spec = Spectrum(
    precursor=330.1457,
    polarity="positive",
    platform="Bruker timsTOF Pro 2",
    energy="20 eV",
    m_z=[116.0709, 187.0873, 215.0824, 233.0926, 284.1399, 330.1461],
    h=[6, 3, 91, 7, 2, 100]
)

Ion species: [M+H]+. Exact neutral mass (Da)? 329.1376. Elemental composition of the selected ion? C17H20N3O4+. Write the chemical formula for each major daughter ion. 215.0824 C12H11N2O2+, 187.0873 C11H11N2O+, 116.0709 C5H10NO2+. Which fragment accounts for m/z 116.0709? C5H10NO2+. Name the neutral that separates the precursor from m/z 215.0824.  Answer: C5H9NO2. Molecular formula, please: C17H19N3O4. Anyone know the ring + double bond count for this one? 10. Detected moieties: carboxylic acid, amide, benzene ring, pyrrolidine, pyrimidine. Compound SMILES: O=C(O)C1CCCN1C(=O)CCCc1nc2ccccc2c(=O)[nH]1.
